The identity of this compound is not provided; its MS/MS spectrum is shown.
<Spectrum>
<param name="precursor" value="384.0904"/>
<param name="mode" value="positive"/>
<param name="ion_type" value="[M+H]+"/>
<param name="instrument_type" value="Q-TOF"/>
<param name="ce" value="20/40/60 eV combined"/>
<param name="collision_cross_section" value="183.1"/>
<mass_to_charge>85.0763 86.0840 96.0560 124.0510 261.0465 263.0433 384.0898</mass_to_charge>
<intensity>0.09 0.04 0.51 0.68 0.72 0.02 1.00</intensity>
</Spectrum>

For [M+H]+ the neutral molecule weighs 384.0904 - 1.0073 = 383.0831.
155 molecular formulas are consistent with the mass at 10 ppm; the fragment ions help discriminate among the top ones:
C18H11F2N5O3 +0.3 ppm, 100%
C12H13N7O8 +1.5 ppm, 100%
C15H18ClN5O3S +3.2 ppm, 99%
Equally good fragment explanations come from C15H18ClN5O3S and C12H13N7O8. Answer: C15H18ClN5O3S, with +3.2 ppm error and RDBE 9.
Annotated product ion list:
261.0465 C10H14ClN2O2S+, loss of C5H5N3O
124.0510 C5H6N3O+, loss of C10H13ClN2O2S
96.0560 C4H6N3+, loss of C11H13ClN2O3S
86.0840 C4H10N2+, loss of C11H9ClN3O3S
85.0763 C4H9N2+, loss of C11H10ClN3O3S
Correct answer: O=C(CCc1nnc[nH]1)N1CCN(S(=O)(=O)c2ccc(Cl)cc2)CC1 with formula C15H18ClN5O3S
